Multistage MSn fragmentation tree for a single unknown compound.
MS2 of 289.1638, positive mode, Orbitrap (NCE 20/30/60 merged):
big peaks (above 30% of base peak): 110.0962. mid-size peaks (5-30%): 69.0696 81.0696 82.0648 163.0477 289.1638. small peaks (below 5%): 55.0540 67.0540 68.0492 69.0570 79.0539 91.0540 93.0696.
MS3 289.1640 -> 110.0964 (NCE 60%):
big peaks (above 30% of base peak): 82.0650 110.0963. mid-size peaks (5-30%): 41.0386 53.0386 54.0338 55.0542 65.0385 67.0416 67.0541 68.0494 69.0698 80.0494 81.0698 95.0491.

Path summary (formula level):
C13H20F3N4+ -(C6H8F3N3)-> C7H12N+
- What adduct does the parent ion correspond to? [M+H]+
- Neutral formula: C13H19F3N4
- SMILES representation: Cn1nc(C(F)(F)F)cc1CNC1CCNC12CCC2
